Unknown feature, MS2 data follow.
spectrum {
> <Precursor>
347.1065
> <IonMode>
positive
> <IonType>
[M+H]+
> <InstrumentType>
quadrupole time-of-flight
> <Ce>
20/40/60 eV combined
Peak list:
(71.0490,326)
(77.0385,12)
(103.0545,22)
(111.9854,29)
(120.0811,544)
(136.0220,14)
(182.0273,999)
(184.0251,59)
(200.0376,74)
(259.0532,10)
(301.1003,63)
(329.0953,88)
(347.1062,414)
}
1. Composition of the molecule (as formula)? C17H18N2O4S
2. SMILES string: CC(C(=O)O)c1ccc(NC(=O)c2csc(C3CCCO3)n2)cc1
